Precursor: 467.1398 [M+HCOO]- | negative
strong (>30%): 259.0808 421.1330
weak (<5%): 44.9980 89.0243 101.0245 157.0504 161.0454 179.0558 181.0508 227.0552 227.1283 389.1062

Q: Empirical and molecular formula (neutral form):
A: C17H26O12
Q: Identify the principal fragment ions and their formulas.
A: 421.1330 C17H25O12-, 259.0808 C11H15O7-, 44.9980 CHO2-
Q: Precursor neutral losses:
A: CH2O2 (formic acid from the adduct) to 421.1330
Q: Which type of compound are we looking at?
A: Prenol lipids / Terpene glycosides
Q: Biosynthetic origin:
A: Terpenoids / Monoterpenoids
Q: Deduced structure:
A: OC1C(O)C2C(C(=O)OC)=COC(OC3OC(CO)C(O)C(O)C3O)C2C1(C)O
Q: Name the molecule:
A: Lamalbid
Q: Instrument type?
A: Orbitrap ID-X
Q: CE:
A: NCE 20
